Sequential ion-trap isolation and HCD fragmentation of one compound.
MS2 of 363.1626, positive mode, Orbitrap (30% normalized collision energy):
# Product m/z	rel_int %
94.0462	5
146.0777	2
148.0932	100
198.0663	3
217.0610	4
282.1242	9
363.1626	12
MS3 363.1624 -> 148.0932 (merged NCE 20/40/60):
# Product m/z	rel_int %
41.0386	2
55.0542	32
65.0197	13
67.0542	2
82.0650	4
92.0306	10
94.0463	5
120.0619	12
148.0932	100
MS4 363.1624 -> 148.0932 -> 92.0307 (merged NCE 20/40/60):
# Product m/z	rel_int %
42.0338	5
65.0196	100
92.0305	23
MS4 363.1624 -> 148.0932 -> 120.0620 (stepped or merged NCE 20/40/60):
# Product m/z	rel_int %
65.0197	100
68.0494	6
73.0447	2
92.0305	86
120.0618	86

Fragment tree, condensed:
C18H21F2N4O2+ -(C11H9N3O2)-> C7H12F2N+ -(C4H8)-> C3H4F2N+
C18H21F2N4O2+ -(C11H9N3O2)-> C7H12F2N+ -(C2H4)-> C5H8F2N+
- Ion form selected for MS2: [M+H]+
- Neutral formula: C18H20F2N4O2
- Name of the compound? N-[1-(2,2-difluoroethyl)piperidin-4-yl]-5-phenoxypyrazine-2-carboxamide
- Connectivity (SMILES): c1ccccc1Oc1cnc(C(=O)NC2CCN(CC(F)F)CC2)cn1
